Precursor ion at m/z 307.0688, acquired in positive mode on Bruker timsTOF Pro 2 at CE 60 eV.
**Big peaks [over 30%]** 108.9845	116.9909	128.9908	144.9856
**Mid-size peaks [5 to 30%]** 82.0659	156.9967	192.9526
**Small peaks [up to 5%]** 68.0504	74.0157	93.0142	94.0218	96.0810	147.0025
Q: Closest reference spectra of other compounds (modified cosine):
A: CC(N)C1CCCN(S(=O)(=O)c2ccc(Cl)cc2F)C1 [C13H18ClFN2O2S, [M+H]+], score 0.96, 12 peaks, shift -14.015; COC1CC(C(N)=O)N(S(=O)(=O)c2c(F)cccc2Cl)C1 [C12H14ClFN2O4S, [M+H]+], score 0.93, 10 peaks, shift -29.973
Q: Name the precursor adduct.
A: [M+H]+
Q: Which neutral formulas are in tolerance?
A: C12H16ClFN2O2S (+3.3 ppm), C11H19N2O2PS2 (-3.4 ppm), C8H6F4N8O (+4.8 ppm), C15H12F2N2OS (-7.6 ppm), C9H16F2O7S (+9.9 ppm); 77 CHNOPSFCl formulas within 10 ppm
Q: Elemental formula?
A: C12H16ClFN2O2S
Q: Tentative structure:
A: CNCC1CCN(S(=O)(=O)c2ccc(Cl)cc2F)C1
Q: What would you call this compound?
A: {[1-(4-chloro-2-fluorobenzenesulfonyl)pyrrolidin-3-yl]methyl}(methyl)amine
